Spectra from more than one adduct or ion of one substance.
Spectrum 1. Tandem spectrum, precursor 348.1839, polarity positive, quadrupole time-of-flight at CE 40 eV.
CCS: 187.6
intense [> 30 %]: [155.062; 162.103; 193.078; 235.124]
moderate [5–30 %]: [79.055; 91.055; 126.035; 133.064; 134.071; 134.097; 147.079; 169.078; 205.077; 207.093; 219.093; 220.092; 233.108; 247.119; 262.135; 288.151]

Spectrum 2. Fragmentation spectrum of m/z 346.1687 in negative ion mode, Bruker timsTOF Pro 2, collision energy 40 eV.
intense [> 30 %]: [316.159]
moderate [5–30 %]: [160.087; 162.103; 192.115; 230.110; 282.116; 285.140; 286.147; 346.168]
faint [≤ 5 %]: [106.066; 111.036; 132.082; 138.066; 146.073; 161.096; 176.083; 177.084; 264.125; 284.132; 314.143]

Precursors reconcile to 347.1766 from 348.1839 as [M+H]+; 347.1760 from 346.1687 as [M-H]-.
1. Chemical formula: C17H22FN5O2
2. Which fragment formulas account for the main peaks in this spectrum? from the [M-H]- precursor, 316.159 C16H19FN5O-, 286.147 C15H17FN5-, 282.116 C15H13FN5-, 192.115 C10H14N3O-, 162.103 C9H12N3-
3. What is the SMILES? COCc1n[nH]c(C2CN(c3cc(CO)c(F)cn3)CC2C2CC2)n1
